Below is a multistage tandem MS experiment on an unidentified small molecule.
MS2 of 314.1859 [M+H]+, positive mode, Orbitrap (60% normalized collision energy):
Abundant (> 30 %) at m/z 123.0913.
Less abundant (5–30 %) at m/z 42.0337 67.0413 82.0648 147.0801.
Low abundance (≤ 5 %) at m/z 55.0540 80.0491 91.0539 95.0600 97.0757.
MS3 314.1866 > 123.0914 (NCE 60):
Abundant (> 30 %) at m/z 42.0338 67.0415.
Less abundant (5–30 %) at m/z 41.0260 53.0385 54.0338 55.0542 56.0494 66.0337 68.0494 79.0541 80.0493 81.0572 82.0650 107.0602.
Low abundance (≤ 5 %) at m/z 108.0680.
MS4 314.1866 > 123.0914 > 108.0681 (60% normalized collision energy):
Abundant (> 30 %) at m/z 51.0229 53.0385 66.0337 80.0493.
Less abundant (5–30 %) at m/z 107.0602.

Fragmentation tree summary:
C18H24N3O2+ -(C11H13NO2)-> C7H11N2+ -(CH3)-> C6H8N2+
{"formula": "C18H23N3O2", "smiles": "COc1ccc2c(c1)C(C(=O)NC(C)c1cn(C)nc1C)CC2"}
